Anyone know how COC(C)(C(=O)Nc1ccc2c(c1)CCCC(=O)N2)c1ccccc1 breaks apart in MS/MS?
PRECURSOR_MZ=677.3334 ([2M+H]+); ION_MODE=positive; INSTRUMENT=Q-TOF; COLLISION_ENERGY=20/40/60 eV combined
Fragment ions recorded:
# ProductMz,INTENSITY %,ion
229.0978,13,C13H13N2O2+
279.1501,29,C18H19N2O+
289.1340,7,C19H17N2O+
307.1448,100,C19H19N2O2+
339.1713,83,C20H23N2O3+
